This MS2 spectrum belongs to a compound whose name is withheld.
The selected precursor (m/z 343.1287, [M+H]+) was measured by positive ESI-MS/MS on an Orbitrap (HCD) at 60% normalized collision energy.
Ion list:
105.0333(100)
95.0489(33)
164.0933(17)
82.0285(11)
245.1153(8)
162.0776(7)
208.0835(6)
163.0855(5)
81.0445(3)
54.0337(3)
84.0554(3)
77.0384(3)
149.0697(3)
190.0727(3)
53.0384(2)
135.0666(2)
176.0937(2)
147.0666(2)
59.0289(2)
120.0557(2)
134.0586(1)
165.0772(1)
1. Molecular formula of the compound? C18H18N2O5
2. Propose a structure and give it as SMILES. CCOC(=O)C(Cc1ccc([N+](=O)[O-])cc1)NC(=O)c1ccccc1
